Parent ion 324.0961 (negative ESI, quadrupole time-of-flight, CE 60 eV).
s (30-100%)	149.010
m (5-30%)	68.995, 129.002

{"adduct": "[M-H]-", "neutral_mass": "325.1038", "formula": "C15H14F3N3O2", "precursor_ion": "C15H13F3N3O2-", "fragments": "129.002 C5HF2NO-, 68.995 CF3-", "smiles": "c1cc(C(F)(F)F)nn(CC(=O)Nc2ccccc2CC)c1=O", "name": "N-(2-ethylphenyl)-2-[6-oxo-3-(trifluoromethyl)-1,6-dihydropyridazin-1-yl]acetamide"}
